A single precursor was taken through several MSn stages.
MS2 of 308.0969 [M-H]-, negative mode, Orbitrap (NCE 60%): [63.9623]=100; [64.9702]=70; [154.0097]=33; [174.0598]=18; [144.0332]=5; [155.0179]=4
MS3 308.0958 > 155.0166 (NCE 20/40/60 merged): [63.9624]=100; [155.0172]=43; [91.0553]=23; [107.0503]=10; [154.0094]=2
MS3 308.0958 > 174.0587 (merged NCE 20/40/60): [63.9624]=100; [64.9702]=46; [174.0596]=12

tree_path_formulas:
C15H18NO4S- -(C8H11NO2)-> C7H7O2S-
C15H18NO4S- -(C8H6O2)-> C7H12NO2S-
Empirical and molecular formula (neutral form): C15H19NO4S. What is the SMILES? CC1=CC(C)CN(S(=O)(=O)c2ccc(C(=O)O)c(C)c2)C1.
